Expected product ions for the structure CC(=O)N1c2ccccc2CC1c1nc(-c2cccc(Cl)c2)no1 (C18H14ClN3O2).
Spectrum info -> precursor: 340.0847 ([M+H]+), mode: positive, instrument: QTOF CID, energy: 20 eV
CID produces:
strong (>30%): 118.066 [C8H8N+]
medium (5-30%): 160.076 [C10H10NO+] 298.075 [C16H13ClN3O+] 340.086 [C18H15ClN3O2+]
